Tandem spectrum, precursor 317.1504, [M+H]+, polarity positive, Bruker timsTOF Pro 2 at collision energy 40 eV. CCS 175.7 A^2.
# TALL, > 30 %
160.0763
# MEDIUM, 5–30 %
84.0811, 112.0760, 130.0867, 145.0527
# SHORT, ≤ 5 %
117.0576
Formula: C17H20N2O4
Rdbe: 9
Groups: carboxylic acid, amide, methoxy, benzene ring, indole, pyrrolidine
Smiles: COc1ccc2[nH]cc(CC(=O)N3CCC(C)(C(=O)O)C3)c2c1
